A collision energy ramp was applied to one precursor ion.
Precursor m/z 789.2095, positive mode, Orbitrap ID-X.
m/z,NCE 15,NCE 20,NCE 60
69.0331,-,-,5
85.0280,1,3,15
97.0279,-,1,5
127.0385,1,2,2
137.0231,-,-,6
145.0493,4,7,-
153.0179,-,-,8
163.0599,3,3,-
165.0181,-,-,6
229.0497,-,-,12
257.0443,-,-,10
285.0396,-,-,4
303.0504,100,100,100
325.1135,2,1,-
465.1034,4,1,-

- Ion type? [M+H]+
- Chemical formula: C33H40O22
- What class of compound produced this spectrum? Phenylpropanoids and polyketides > Flavonoids > Flavonoid glycosides
- Anyone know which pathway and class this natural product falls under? Shikimates and Phenylpropanoids / Flavonoids / Flavonols
- Propose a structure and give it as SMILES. O=c1c(OC2OC(CO)C(O)C(O)C2OC2OC(CO)C(O)C(O)C2OC2OC(CO)C(O)C(O)C2O)c(-c2ccc(O)c(O)c2)oc2cc(O)cc(O)c12
- Main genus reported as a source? Pisum
